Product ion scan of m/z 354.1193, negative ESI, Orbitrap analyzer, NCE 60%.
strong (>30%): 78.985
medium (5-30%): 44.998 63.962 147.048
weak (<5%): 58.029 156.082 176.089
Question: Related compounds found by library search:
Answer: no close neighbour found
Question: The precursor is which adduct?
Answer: [M+HCOO]-
Question: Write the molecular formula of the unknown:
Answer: C13H21F2NO3S
Question: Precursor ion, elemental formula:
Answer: C14H22F2NO5S-
Question: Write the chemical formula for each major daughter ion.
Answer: 147.048 C6H11O2S-; 78.985 CH3O2S-; 63.962 O2S-
Question: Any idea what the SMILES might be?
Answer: O=C(CS(=O)(=O)C1CCCC1)NC1CCC(F)(F)CC1
Question: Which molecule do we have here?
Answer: 2-(cyclopentanesulfonyl)-N-(4,4-difluorocyclohexyl)acetamide
